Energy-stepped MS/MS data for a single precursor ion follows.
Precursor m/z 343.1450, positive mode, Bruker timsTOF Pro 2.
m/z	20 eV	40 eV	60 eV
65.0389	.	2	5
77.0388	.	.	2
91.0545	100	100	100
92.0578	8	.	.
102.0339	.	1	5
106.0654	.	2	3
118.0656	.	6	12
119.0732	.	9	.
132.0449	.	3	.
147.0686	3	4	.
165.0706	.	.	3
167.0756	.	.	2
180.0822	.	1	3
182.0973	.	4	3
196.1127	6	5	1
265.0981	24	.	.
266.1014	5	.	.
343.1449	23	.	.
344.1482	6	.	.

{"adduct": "[M+H]+", "fragments": "265.0981 C16H13N2O2+, 118.0656 C8H8N+, 91.0545 C7H7+", "formula": "C22H18N2O2", "smiles": "c1(Cc2ccccc2NC(=O)COc2ccccc2C#N)ccccc1"}
